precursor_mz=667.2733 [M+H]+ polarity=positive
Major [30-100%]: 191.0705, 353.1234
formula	C36H42O12
precursor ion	C36H43O12+
fragments	353.1234 C17H21O8+; 191.0705 C11H11O3+
smiles	COc1ccc(C=CC(=O)OCC2OC(OC(CCc3ccc(O)cc3)CC(=O)CCc3ccc(O)cc3)C(O)C(O)C2O)cc1OC
instrument	Orbitrap ID-X
collision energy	NCE 15%
